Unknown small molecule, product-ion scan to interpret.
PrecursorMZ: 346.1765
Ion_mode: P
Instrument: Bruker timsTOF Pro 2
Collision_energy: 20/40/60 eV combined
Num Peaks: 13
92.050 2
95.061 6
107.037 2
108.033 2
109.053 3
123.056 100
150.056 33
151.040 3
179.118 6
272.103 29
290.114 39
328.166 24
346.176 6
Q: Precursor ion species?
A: [M+H]+
Q: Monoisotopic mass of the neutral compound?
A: 345.1689
Q: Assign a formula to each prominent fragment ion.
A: 328.166 C18H22N3O3+; 290.114 C14H16N3O4+; 272.103 C14H14N3O3+; 150.056 C8H8NO2+; 123.056 C6H7N2O+
Q: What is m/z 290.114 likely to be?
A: C14H16N3O4+
Q: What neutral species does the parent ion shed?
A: H2O (water) to 328.166; C4H8 (butene) to 290.114
Q: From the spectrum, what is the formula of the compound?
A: C18H23N3O4
Q: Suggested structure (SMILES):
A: CCc1c(C(=O)Nc2ccc(C(=O)O)c(OC)c2)cnn1C(C)(C)C
